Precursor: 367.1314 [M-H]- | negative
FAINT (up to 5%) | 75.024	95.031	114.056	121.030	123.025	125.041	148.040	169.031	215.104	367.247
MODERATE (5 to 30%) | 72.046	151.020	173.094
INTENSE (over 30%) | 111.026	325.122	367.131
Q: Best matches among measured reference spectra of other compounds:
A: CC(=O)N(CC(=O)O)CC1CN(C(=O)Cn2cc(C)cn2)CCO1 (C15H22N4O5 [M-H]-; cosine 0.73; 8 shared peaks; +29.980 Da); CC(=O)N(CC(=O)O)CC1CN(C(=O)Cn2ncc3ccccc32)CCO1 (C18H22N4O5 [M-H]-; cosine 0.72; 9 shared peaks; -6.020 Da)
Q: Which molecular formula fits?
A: C17H21FN2O6
Q: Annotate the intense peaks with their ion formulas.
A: 325.122 C15H18FN2O5-, 151.020 C8H4FO2-, 111.026 C6H4FO-
Q: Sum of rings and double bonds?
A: 8
Q: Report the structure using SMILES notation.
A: CC(=O)N(CC(=O)O)CC1CN(C(=O)COc2ccccc2F)CCO1
Q: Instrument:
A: Bruker timsTOF Pro 2
Q: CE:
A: 20/40/60 eV combined
Q: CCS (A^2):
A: 182.2
